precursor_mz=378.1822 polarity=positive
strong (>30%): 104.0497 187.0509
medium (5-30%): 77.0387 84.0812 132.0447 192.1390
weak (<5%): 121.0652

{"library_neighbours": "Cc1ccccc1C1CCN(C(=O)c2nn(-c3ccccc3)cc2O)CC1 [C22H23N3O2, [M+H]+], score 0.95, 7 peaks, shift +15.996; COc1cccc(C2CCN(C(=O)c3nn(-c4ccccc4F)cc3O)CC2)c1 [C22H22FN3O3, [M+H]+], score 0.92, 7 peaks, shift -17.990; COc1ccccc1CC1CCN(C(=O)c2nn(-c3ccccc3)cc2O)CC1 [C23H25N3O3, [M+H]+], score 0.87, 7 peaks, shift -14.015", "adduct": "[M+H]+", "formula": "C22H23N3O3", "precursor_ion": "C22H24N3O3+", "smiles": "COc1cccc(C2CCN(C(=O)c3nn(-c4ccccc4)cc3O)CC2)c1", "instrument": "Bruker timsTOF Pro 2", "collision_energy": "60 eV", "ccs": "199.4"}
